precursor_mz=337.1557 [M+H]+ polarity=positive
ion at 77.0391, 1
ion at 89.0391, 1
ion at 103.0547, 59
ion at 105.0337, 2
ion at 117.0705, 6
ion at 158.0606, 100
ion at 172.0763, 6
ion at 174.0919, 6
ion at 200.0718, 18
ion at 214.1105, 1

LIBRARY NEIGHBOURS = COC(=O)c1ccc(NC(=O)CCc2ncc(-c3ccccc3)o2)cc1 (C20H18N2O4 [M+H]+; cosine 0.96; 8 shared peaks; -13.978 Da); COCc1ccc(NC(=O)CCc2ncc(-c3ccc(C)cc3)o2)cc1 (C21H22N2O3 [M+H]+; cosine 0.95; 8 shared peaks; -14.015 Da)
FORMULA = C20H20N2O3
RDBE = 12
SMILES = COCc1ccc(NC(=O)CCc2ncc(-c3ccccc3)o2)cc1
INSTRUMENT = Bruker timsTOF Pro 2
COLLISION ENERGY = 40 eV
CCS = 190.9
